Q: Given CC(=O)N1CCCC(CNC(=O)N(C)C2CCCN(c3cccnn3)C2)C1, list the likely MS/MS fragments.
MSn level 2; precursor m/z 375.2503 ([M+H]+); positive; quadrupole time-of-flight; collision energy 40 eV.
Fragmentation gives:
108.0562 <5>
134.0720 <4>
141.1030 <5>
162.1030 <100>
183.1136 <4>
193.1456 <30>
